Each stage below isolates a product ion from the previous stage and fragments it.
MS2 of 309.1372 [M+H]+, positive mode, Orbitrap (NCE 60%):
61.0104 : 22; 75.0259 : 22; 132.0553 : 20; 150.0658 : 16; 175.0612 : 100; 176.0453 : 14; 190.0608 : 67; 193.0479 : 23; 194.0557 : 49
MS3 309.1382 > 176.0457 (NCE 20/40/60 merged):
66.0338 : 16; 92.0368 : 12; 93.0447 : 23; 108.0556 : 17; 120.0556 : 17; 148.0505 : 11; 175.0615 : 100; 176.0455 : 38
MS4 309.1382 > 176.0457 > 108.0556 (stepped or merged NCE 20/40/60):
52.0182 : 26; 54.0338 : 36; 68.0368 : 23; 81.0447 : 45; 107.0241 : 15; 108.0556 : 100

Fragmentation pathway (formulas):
C14H21N4O2S+ -(C6H15NS)-> C8H6N3O2+
FORMULA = C14H20N4O2S
SMILES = COc1c(C(=O)NCCSC(C)C)cnc2c1cnn2C
